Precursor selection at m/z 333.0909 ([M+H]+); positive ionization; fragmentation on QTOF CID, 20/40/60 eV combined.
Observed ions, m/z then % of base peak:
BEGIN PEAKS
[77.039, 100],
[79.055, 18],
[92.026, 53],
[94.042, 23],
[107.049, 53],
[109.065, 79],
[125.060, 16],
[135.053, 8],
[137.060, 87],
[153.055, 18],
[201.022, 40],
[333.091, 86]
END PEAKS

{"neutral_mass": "332.0831", "diagnostic_ions": "77.039 = phenyl", "formula": "C16H16N2O4S", "rdbe": "10", "groups": "methoxy, benzene ring, imidazole", "smiles": "COc1ccc(OC)c(S(=O)(=O)n2c(C)nc3ccccc32)c1"}
